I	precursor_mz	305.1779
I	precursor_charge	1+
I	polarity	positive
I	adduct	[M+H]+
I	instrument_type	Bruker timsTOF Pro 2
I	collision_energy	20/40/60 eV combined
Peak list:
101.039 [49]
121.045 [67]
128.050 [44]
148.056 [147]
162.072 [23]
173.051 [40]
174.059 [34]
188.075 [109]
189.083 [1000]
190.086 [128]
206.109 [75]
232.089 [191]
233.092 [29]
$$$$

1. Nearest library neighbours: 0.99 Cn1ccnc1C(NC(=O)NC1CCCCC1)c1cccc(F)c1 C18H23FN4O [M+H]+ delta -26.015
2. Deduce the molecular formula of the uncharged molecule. C16H21FN4O
3. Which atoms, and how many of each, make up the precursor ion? C16H22FN4O+
4. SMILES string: c1ccc(C(NC(=O)NCC(C)C)c2nccn2C)cc1F
